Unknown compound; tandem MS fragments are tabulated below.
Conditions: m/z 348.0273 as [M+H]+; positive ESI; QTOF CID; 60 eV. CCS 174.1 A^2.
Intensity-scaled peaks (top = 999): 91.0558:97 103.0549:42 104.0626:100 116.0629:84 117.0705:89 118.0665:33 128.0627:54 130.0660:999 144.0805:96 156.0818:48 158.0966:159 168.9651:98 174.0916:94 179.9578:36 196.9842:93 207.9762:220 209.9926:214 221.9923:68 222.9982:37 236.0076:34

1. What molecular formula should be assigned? C13H18BrNO3S
2. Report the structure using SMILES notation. CS(=O)(=O)CCN1CCOC(c2ccc(Br)cc2)C1
3. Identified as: 2-(4-bromophenyl)-4-(2-methanesulfonylethyl)morpholine
